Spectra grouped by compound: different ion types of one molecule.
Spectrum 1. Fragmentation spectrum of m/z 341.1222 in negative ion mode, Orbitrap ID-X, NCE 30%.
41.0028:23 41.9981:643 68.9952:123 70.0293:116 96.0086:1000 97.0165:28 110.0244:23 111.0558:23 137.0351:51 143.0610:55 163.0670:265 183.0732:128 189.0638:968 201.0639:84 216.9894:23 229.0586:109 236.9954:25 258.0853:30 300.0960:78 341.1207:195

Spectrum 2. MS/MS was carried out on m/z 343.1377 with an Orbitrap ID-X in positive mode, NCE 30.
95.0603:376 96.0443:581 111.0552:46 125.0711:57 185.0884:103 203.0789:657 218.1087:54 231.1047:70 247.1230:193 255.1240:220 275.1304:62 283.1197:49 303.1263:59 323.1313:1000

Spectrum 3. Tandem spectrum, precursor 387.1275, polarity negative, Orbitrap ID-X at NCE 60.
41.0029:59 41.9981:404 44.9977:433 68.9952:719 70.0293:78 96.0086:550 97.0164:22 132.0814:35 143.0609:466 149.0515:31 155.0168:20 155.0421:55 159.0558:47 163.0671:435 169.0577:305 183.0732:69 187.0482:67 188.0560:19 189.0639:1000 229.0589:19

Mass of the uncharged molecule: 342.1295 from 341.1222 as [M-H]-, 342.1304 from 343.1377 as [M+H]+, 342.1293 from 387.1275 as [M+HCOO]-.
Predicted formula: C15H17F3N4O2. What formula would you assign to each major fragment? from the [M+H]+ precursor, 323.1313 C15H17F2N4O2+, 255.1240 C14H15N4O+, 203.0789 C9H10F3N2+, 96.0443 C5H6NO+, 95.0603 C5H7N2+. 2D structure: Cc1cc(CNC(=O)Cn2nc(C(F)(F)F)c3c2CCCC3)on1. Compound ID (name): N-[(3-methyl-1,2-oxazol-5-yl)methyl]-2-[3-(trifluoromethyl)-4,5,6,7-tetrahydro-1H-indazol-1-yl]acetamide.
